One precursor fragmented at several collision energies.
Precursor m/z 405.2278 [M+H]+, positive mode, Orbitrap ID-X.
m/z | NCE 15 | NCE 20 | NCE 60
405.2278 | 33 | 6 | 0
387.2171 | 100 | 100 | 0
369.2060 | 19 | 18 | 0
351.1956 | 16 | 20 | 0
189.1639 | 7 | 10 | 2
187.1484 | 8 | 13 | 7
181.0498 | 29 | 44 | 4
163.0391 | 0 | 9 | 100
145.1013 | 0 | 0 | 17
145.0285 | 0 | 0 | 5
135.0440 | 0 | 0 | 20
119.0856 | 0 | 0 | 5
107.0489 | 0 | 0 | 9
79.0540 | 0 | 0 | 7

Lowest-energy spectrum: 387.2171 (C23H31O5+) on top. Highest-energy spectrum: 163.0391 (C9H7O3+) on top.
Fragments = 387.2171 C23H31O5+, 369.2060 C23H29O4+, 351.1956 C23H27O3+, 187.1484 C14H19+, 181.0498 C9H9O4+, 163.0391 C9H7O3+, 145.1013 C11H13+, 135.0440 C8H7O2+
Formula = C23H32O6
Class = Benzofurans
Name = Mer NF5003B
Smiles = C(=O)c1c(CO)cc(O)c2c1OC1(C2)C(C)CCC2C(C)(C)C(O)C(O)CC21C
Main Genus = Stachybotrys
